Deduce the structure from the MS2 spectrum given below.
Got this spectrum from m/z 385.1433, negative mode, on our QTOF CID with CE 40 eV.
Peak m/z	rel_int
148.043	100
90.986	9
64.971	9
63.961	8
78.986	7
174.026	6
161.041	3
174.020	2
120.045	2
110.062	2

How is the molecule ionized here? [M+HCOO]-. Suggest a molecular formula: C16H24N2O4S. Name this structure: 3-[(1,1-dioxo-1lambda6-thiolan-3-yl)methyl]-1-[1-(4-methoxyphenyl)propyl]urea. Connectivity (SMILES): CCC(NC(=O)NCC1CCS(=O)(=O)C1)c1ccc(OC)cc1.
